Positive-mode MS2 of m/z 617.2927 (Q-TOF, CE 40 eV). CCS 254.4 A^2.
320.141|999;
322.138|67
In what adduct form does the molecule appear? [2M+Na]+
Provide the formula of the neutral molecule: C14H23N3O2S
